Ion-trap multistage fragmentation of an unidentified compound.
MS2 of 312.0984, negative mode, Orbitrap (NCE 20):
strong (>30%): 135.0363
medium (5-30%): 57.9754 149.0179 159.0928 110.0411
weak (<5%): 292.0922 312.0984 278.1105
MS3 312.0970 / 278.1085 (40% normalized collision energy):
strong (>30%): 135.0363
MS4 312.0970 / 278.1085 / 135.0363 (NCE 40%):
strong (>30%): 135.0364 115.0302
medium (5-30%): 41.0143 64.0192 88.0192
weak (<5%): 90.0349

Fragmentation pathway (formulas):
C17H15FN3S-, minus H2S gives C17H13FN3-
Question: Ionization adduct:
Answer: [M-H]-
Question: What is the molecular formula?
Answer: C17H16FN3S
Question: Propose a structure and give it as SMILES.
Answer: Fc1ccccc1NC(=S)NCCc1c[nH]c2ccccc12
